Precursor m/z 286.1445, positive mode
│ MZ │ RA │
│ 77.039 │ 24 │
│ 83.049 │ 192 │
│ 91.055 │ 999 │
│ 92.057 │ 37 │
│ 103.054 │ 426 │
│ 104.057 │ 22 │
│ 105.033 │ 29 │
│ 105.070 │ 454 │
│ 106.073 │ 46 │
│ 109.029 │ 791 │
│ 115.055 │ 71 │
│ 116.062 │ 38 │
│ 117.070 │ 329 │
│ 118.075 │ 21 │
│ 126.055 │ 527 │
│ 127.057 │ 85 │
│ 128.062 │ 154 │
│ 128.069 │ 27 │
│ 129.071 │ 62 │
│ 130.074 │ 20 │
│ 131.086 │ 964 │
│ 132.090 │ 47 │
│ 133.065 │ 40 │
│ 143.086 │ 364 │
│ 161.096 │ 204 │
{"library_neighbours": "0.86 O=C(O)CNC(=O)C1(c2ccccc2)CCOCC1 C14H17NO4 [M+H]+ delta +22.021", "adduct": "[M+H]+", "formula": "C17H19NO3", "fragments": "143.086 C11H11+, 131.086 C10H11+, 126.055 C6H8NO2+, 117.070 C9H9+, 109.029 C6H5O2+, 105.070 C8H9+, 103.054 C8H7+, 91.055 C7H7+", "smiles": "Cc1occc1C(=O)NC1(c2ccccc2)CCOCC1", "instrument": "Bruker timsTOF Pro 2", "collision_energy": "40 eV", "ccs": "163.5"}
